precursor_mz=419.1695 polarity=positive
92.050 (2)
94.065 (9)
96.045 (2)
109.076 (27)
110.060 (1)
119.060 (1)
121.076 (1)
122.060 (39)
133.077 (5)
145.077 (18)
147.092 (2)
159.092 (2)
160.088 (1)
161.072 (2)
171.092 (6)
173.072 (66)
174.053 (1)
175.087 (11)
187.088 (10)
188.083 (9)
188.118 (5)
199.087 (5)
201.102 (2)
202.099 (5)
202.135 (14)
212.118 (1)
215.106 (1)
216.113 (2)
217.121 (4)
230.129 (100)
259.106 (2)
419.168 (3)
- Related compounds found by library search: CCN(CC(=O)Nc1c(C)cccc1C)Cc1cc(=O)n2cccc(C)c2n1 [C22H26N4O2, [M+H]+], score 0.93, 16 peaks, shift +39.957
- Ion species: [M+H]+
- What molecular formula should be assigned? C21H21F3N4O2
- Fragment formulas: 188.118 C11H14N3+, 171.092 C11H11N2+, 145.077 C9H9N2+, 122.060 C7H8NO+, 94.065 C6H8N+
- Annotated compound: 2-[ethyl({7-methyl-4-oxo-4H-pyrido[1,2-a]pyrimidin-2-yl}methyl)amino]-N-[2-(trifluoromethyl)phenyl]acetamide
- Propose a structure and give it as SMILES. CCN(CC(=O)Nc1ccccc1C(F)(F)F)Cc1cc(=O)n2cc(C)ccc2n1
- Which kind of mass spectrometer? Bruker timsTOF Pro 2
- CE: 40 eV
- Collision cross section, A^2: 196.4
